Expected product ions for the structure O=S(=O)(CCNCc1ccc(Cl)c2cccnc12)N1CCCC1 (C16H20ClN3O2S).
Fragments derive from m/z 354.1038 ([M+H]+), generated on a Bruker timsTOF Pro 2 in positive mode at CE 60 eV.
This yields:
intense (30-100%): 141.058 [C10H7N+] 176.027 [C10H7ClN+] | faint (0-5%): 114.047 140.051 [C10H6N+] 150.011
Collision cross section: 178.4
